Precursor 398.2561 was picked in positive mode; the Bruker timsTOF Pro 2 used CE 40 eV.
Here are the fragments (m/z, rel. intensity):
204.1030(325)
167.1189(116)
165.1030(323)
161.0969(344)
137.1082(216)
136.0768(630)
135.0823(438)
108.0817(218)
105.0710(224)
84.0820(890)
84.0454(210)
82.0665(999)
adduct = [M+H]+
precursor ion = C22H32N5O2+
diagnostic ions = 84.0820 = tetrahydropyridinium (piperidine type)
formula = C22H31N5O2
rdbe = 10
smiles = Cc1ccc(C)c(OC2CCN(C(=O)c3nnn(C4CCNCC4)c3C)CC2)c1
